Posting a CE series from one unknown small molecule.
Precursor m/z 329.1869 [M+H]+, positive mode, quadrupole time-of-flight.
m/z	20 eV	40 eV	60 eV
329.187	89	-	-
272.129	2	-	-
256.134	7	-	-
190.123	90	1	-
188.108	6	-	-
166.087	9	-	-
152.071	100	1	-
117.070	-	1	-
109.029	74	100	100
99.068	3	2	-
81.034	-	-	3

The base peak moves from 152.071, C8H10NO2+, at the lowest energy to 109.029, C6H5O2+, at the highest.
Q: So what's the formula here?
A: C19H24N2O3
Q: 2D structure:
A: Cc1ccoc1C(=O)N(C)CC1OCCN(C)C1c1ccccc1
